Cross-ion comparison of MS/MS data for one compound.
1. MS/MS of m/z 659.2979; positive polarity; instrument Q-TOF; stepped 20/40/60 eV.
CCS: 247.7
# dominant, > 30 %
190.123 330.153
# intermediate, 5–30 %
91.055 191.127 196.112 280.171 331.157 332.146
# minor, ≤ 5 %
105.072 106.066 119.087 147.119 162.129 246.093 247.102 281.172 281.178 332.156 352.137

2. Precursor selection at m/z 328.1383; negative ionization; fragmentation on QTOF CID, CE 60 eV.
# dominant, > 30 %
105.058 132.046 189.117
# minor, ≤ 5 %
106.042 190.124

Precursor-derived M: 329.1453 from 659.2979 as [2M+H]+; 329.1456 from 328.1383 as [M-H]-.
{"formula": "C19H23NO2S", "fragments": "from the [M-H]- precursor, 189.117 C12H15NO-; 132.046 C8H6NO-; 105.058 C7H7N-", "smiles": "CCC(C)C(=O)Nc1cccc(CS(=O)Cc2ccccc2)c1"}
